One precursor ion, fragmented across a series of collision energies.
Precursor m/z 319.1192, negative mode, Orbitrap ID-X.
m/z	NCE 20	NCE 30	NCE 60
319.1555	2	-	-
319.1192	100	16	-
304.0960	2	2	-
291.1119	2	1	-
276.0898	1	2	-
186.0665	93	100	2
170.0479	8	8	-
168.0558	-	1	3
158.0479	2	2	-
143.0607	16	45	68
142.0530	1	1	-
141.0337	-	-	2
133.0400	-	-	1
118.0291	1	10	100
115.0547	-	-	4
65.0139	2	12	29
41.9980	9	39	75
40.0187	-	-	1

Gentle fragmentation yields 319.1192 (C18H15N4O2-) as the main ion, while stronger fragmentation makes 118.0291 (C7H4NO-) the main ion.
Ion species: [M-H]-. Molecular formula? C18H16N4O2. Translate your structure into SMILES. COc1ccc(C=NNC(=O)c2cc(-c3ccccc3)n[nH]2)cc1.
